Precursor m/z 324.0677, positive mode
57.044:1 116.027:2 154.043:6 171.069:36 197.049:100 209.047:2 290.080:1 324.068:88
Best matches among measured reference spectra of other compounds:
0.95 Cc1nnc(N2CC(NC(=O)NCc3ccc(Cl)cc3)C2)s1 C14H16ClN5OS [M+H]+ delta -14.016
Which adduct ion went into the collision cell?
[M+H]+
Based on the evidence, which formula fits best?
C13H14ClN5OS
Tentative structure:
Cc1nnc(N2CC(NC(=O)Nc3cccc(Cl)c3)C2)s1
Instrument:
Orbitrap ID-X
Energy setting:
NCE 20
